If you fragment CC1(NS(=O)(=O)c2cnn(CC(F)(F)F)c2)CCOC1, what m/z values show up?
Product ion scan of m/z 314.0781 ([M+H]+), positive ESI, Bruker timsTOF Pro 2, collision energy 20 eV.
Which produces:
>30%: 85.0652, 230.0243 | 5-30%: 212.9957, 227.0968, 230.0169, 314.0736 | <5%: 151.0516, 152.0737, 210.0148, 245.0657
